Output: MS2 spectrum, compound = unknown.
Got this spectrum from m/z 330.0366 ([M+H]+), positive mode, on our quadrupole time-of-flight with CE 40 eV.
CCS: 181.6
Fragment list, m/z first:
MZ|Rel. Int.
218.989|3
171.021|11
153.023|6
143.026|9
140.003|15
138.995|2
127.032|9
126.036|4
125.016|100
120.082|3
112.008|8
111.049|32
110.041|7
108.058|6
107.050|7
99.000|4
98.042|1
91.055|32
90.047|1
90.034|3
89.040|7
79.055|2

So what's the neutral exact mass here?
329.0289
Calculated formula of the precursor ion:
C14H14ClFNO3S+
Which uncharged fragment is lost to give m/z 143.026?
C7H6FNO2S
Write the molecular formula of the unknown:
C14H13ClFNO3S
Structural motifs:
methoxy; aniline nitrogen; sulfonamide; benzene ring; aryl fluoride; aryl chloride
Tentative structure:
COc1cc(C)c(Cl)cc1S(=O)(=O)Nc1ccccc1F
Compound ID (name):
5-chloro-N-(2-fluorophenyl)-2-methoxy-4-methylbenzene-1-sulfonamide
